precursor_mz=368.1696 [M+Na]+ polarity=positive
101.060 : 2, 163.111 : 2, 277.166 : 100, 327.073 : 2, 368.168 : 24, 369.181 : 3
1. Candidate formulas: C17H23N5O3 (+0.8 ppm), C15H25F2N5S (+1.5 ppm), C17H28FNO3S (+8.7 ppm); 37 CHNOPSFCl formulas within 10 ppm
2. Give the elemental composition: C17H23N5O3
3. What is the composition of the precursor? C17H23N5NaO3+
4. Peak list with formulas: 277.166 C14H21N4O2+
5. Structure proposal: N1(Cc2ccon2)CCN(C(=O)c2n[nH]c3c2CC(C)OC3C)CC1
6. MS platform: Bruker timsTOF Pro 2
7. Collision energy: 20 eV
8. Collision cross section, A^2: 184.2
